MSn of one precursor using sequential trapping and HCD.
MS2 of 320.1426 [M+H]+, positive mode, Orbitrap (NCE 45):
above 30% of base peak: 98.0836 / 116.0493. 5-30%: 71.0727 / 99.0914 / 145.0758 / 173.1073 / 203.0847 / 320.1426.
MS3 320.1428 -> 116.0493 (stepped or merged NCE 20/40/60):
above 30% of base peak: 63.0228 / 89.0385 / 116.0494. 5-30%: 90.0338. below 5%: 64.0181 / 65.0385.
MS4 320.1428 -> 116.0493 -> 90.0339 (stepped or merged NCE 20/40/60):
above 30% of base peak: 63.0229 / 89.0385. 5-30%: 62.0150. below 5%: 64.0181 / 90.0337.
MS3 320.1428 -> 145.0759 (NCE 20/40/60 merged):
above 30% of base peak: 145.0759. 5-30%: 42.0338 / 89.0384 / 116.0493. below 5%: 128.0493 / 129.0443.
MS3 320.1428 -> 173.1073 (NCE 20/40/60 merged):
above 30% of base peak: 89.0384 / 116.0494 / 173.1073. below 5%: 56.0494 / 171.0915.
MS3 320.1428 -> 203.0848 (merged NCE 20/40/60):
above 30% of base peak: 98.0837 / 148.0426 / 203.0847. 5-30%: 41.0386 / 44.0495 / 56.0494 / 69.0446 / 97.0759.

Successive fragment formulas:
C16H22N3O2S+ -(C8H16N2O2S)-> C8H6N+ -(C2H2)-> C6H4N+
C16H22N3O2S+ -(C7H13NO2S)-> C9H9N2+
C16H22N3O2S+ -(C5H9NO2S)-> C11H13N2+
C16H22N3O2S+ -(C8H7N)-> C8H15N2O2S+
Determine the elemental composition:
C16H21N3O2S
Write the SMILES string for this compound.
N#Cc1cccc(CN2CCCN(S(=O)(=O)C3CC3)CC2)c1
